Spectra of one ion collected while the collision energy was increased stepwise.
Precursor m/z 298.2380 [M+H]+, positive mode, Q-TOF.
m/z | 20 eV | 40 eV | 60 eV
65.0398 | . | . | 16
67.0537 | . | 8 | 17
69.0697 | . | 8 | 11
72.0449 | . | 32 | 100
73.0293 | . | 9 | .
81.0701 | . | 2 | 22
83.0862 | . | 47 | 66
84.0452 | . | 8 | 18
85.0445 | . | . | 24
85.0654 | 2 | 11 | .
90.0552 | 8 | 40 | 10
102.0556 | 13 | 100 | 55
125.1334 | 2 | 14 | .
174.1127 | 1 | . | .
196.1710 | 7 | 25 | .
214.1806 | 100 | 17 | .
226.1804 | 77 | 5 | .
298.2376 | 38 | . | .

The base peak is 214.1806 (C12H24NO2+) when the collision energy is low and 72.0449 (C3H6NO+) when it is high.
1. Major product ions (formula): 226.1804 C13H24NO2+, 214.1806 C12H24NO2+, 196.1710 C12H22NO+, 125.1334 C9H17+, 102.0556 C4H8NO2+, 90.0552 C3H8NO2+, 85.0654 C5H9O+, 84.0452 C4H6NO+
2. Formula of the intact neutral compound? C17H31NO3
3. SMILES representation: CC1CCCC(C(C)NC(=O)CCOC2CCOCC2)C1
